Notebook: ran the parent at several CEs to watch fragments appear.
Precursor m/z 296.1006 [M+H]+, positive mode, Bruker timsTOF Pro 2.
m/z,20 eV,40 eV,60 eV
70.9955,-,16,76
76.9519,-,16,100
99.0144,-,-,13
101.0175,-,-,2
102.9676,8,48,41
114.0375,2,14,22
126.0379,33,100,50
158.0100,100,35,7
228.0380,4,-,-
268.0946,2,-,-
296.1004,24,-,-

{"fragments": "158.0100 C6H8NS2+, 126.0379 C6H8NS+, 114.0375 C5H8NS+, 99.0144 C4H5NS+", "formula": "C12H17N5S2", "smiles": "CCc1nc(CSc2nnnn2C2CCCC2)cs1", "name": "1-cyclopentyl-5-{[(2-ethyl-1,3-thiazol-4-yl)methyl]sulfanyl}-1H-1,2,3,4-tetrazole"}
